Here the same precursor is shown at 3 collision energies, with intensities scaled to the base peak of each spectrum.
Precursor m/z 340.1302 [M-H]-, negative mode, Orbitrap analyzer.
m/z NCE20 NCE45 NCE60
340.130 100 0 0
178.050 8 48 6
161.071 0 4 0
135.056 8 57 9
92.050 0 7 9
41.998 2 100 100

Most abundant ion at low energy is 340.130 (C18H18N3O4-); at high energy it is 41.998 (CNO-).
Q: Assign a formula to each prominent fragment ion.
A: 178.050 C9H8NO3-, 135.056 C7H7N2O-, 41.998 CNO-
Q: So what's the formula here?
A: C18H19N3O4
Q: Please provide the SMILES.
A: c1cc(C)ncc1C(=O)NCCNC(=O)c1ccc2c(c1)OCCO2
